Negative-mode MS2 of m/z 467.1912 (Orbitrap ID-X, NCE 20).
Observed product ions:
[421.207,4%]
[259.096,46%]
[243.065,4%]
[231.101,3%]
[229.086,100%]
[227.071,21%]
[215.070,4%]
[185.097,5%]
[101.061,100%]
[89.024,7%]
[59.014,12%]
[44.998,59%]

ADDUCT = [M+HCOO]-
DIAGNOSTIC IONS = 59.014 = acetate or sugar cross-ring ion
FORMULA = C22H30O8
RDBE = 8
CLASS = Lipids and lipid-like molecules > Prenol lipids > Terpene lactones
GROUPS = ester; lactone; alcohol
SMILES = C12C(=C)C(=O)OC1C=C(CO)CCC=C(CO)C(OC(C)=O)C2OC(=O)C(C)CC
REPORTED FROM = Acanthospermum hispidum
